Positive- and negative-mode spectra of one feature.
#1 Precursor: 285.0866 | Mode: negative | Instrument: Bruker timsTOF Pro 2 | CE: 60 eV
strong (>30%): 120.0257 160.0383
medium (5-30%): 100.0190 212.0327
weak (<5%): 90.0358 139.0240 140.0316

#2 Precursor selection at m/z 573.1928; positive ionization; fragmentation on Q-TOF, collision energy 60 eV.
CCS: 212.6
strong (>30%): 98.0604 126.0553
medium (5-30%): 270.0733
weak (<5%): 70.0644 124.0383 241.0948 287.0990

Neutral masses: 286.0939 from 285.0866 as [M-H]-; 286.0928 from 573.1928 as [2M+H]+.
Formula: C13H13F3N2O2
Fragments: from the [2M+H]+ precursor, 270.0733 C13H11F3NO2+, 126.0553 C6H8NO2+, 98.0604 C5H8NO+
Smiles: O=C1CC(C(=O)Nc2cccc(C(F)(F)F)c2)CCN1
